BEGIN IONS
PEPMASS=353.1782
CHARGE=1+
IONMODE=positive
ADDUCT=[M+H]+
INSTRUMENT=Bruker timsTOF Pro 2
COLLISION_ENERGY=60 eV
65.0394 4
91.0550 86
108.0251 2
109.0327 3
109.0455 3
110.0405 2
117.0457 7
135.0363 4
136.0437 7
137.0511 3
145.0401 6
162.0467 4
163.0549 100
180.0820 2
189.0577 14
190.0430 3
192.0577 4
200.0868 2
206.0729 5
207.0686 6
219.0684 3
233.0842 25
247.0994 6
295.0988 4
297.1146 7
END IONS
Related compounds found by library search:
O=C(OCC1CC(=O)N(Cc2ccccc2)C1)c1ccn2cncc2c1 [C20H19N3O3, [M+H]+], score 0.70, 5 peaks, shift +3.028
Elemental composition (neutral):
C20H21FN4O
Product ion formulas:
297.1146 C16H14FN4O+, 247.0994 C12H12FN4O+, 233.0842 C11H10FN4O+, 207.0686 C9H8FN4O+, 189.0577 C9H6FN4+
Are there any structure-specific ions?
109.0455 = fluorobenzyl
Rings/DBs:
12
Which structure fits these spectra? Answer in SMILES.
CCC(C)N(Cc1ccccc1)C(=O)c1ccc(-n2cncn2)c(F)c1
Name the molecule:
N-benzyl-N-(butan-2-yl)-3-fluoro-4-(1H-1,2,4-triazol-1-yl)benzamide
